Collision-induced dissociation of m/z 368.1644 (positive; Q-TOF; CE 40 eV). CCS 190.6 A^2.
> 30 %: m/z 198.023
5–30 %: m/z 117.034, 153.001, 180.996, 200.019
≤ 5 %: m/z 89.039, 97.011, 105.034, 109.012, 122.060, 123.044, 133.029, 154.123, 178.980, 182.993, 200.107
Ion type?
[M+H]+
Formula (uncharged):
C17H25N3O4S
What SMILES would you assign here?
Cc1c(C(=O)N2CCC(N3CCOCC3)C2C)cccc1S(N)(=O)=O
Name:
2-methyl-3-[(2R,3R)-2-methyl-3-(morpholin-4-yl)pyrrolidine-1-carbonyl]benzene-1-sulfonamide
